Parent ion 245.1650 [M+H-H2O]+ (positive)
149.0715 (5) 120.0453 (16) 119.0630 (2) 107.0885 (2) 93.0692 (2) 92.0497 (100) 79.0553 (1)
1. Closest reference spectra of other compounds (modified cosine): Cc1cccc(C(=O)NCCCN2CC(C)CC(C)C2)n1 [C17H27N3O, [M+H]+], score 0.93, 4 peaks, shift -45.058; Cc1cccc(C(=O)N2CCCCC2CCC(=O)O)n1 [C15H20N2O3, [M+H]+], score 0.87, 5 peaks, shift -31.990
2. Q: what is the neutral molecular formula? C15H22N2O2
3. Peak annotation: 149.0715 C8H9N2O+; 120.0453 C7H6NO+; 92.0497 C6H6N+
4. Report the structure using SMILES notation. Cc1cccc(C(=O)NCC(O)C2CCCCC2)n1
5. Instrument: Bruker timsTOF Pro 2
6. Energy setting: 40 eV
7. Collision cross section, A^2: 158.5
